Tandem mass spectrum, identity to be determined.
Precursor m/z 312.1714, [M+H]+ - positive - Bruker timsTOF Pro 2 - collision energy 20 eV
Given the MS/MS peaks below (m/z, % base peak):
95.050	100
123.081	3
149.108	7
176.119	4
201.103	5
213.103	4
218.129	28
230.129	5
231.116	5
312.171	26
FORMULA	C18H21N3O2
RDBE	10
SMILES	Cc1ccc(CNC2CC(=O)N(C3CC3)C2c2cccnc2)o1
